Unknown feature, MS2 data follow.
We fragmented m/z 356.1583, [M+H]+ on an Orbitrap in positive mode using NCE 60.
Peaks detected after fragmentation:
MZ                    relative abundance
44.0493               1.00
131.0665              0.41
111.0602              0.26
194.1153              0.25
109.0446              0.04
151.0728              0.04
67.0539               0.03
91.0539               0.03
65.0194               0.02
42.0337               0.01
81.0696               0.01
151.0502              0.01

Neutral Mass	355.1508
Precursor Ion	C17H21F3N3O2+
Fragments	131.0665 C7H9F2+; 111.0602 C7H8F+; 44.0493 C2H6N+
Formula	C17H20F3N3O2
Rdbe	8
Groups	phenol; tertiary amine; benzene ring; trifluoromethyl
Smiles	c1(-c2nnc(CN(C)C3CCC(C(F)(F)F)CC3)o2)ccccc1O
